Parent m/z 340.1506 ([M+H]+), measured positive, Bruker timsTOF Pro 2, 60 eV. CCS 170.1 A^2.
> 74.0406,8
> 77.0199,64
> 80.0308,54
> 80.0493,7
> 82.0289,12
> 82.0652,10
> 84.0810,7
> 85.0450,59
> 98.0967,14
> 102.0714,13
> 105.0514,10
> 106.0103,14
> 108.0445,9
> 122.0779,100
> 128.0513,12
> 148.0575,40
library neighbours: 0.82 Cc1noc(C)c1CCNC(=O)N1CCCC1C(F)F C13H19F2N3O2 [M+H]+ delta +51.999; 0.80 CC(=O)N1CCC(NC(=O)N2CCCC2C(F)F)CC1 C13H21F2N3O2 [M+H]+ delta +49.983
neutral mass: 339.1428
formula: C13H23F2N3O3S
groups: sulfonamide, urea, piperidine, pyrrolidine
smiles: CS(=O)(=O)N1CCC(CNC(=O)N2CCCC2C(F)F)CC1
